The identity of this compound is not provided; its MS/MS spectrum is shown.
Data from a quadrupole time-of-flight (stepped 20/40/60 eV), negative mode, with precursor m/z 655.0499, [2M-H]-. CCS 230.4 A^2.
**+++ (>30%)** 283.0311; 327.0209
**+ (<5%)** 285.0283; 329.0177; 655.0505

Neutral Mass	328.0285
Precursor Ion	C26H25Cl2N4O8S2-
Fragments	283.0311 C12H12ClN2O2S-
Formula	C13H13ClN2O4S
Rdbe	8
Groups	carboxylic acid; nitrile; sulfonamide; benzene ring; piperidine; aryl chloride
Smiles	N#CC1CCN(S(=O)(=O)c2ccc(C(=O)O)c(Cl)c2)CC1
